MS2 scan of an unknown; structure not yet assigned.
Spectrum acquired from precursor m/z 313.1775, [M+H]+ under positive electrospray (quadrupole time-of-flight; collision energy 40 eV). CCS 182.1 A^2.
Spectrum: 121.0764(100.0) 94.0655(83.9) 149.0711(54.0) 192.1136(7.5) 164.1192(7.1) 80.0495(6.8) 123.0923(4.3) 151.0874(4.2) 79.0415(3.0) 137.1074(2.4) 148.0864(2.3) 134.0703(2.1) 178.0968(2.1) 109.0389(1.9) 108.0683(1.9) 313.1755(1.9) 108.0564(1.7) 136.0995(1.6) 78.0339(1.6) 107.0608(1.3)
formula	C16H20N6O
smiles	c1cncc(N2CCN(C(=O)c3ccnc(N(C)C)c3)CC2)n1
